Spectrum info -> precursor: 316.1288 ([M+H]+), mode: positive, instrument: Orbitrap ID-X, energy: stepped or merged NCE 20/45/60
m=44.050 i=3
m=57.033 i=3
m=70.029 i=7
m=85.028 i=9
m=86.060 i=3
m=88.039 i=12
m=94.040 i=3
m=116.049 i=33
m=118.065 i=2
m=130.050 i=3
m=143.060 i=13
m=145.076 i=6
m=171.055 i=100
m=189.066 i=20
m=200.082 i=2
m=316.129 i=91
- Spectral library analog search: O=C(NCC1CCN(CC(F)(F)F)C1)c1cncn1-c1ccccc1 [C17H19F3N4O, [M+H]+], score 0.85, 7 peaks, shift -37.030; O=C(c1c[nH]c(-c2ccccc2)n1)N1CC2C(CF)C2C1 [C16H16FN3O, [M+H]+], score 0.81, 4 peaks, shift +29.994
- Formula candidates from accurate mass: C16H17N3O4 (-1.2 ppm), C10H23Cl2N5O2 (-4.3 ppm), C15H20F2NO2P (+4.9 ppm); 22 CHNOPSFCl formulas within 5 ppm
- Which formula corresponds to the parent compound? C16H17N3O4
- Which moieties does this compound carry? carboxylic acid, amide, benzene ring, morpholine, imidazole
- What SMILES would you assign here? O=C(O)CC1CN(C(=O)c2cncn2-c2ccccc2)CCO1
